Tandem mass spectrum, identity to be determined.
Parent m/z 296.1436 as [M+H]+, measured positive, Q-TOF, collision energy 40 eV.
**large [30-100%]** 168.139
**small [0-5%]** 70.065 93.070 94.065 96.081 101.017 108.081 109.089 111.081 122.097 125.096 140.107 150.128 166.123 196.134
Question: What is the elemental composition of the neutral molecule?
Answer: C14H21N3O2S
Question: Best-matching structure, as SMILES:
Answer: O=C(CN1CCC(C2CCCO2)CC1)Nc1nccs1
